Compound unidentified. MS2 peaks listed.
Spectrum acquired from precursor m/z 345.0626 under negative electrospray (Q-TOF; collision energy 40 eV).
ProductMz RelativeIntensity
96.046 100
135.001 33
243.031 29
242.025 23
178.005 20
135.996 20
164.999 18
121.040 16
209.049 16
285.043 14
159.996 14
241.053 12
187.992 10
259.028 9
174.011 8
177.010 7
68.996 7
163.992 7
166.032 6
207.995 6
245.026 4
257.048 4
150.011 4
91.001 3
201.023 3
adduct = [M-H]-
formula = C15H14ClF3N2O2
name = N-[1-(4-chlorophenyl)-3,3,3-trifluoropropyl]-2,4-dimethyl-1,3-oxazole-5-carboxamide
smiles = Cc1nc(C)c(C(=O)NC(CC(F)(F)F)c2ccc(Cl)cc2)o1
